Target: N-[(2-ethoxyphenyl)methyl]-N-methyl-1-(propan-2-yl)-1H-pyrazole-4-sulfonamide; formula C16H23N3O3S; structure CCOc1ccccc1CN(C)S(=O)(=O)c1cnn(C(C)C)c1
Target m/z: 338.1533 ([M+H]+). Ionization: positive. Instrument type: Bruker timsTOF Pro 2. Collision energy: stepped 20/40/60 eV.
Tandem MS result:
abundant [above 30% of base peak]: 91.0546 [C7H7+] 135.0809 [C9H11O+] | less abundant [5-30%]: 77.0389 [C6H5+] 79.0544 [C6H7+] 107.0496 [C7H7O+] 107.0859 [C8H11+] | low abundance [below 5%]: 65.0390 [C5H5+] 105.0707 [C8H9+] 115.0551 [C9H7+] 117.0706 [C9H9+] 130.9906 [C3H3N2O2S+] 338.1529 [C16H24N3O3S+]
